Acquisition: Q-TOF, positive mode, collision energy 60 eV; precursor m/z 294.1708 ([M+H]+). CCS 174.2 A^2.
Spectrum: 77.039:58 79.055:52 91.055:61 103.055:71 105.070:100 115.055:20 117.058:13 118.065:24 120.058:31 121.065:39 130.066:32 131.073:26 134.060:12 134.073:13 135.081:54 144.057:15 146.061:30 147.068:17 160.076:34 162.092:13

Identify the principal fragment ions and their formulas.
105.070 C8H9+, 103.055 C8H7+, 91.055 C7H7+
Anyone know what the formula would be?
C16H23NO4
Rings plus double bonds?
6
Contained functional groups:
alcohol; methoxy; tertiary amine; benzene ring; morpholine
Give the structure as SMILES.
COc1cccc(C2CN(CC3(CO)COC3)CCO2)c1
Title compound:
(3-{[2-(3-methoxyphenyl)morpholin-4-yl]methyl}oxetan-3-yl)methanol
